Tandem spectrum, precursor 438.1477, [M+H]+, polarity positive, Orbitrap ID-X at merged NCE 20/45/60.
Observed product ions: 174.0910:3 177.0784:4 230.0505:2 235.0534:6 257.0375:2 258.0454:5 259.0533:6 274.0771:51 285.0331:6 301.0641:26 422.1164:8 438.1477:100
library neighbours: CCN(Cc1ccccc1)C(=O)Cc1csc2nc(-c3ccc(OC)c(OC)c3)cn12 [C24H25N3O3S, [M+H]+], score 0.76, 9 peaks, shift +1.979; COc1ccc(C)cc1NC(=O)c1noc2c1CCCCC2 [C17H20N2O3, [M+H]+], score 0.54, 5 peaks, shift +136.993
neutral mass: 437.1409
formula: C23H23N3O4S
fragments: 422.1164 C22H20N3O4S+; 301.0641 C15H13N2O3S+; 274.0771 C14H14N2O2S+
name: 2-[6-(3,4-DIMETHOXYPHENYL)IMIDAZO[2,1-B][1,3]THIAZOL-3-YL]-N-(2-ETHOXYPHENYL)ACETAMIDE
smiles: CCOc1ccccc1NC(=O)Cc1csc2nc(-c3ccc(OC)c(OC)c3)cn12
